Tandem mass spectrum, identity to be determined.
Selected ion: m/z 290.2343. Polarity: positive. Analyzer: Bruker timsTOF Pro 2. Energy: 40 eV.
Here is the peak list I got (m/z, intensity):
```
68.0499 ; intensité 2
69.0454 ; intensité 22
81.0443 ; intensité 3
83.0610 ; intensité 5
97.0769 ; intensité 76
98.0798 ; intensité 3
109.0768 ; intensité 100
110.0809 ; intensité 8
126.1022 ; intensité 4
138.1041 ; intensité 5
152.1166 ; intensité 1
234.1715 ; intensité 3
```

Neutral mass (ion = [M+H]+): 290.2343 - 1.0073 = 289.2270 Da.
My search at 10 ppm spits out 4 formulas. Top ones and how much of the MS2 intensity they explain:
C16H27N5 +1.3 ppm, 95%
C13H28FN5O -2.6 ppm, 47%
C15H32ClN3 -5.0 ppm, 0%
C15H31NO4 +5.9 ppm, 1%
Fragment-based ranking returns C16H27N5; error = +1.3 ppm, RDBE = 6.
Breaking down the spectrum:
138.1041 C7H12N3+, loss of C9H16N2
109.0768 C6H9N2+, loss of C10H19N3
97.0769 C5H9N2+, loss of C11H19N3
83.0610 C4H7N2+, loss of C12H21N3
69.0454 C3H5N2+, loss of C13H23N3
Fragment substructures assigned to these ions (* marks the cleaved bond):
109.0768 *Cc1ccnn1CC
97.0769 *c1ccnn1CC
69.0454 *c1ccnn1*
The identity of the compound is CCn1nccc1CNC(C)c1cn(C(C)(C)C)nc1C, formula C16H27N5.
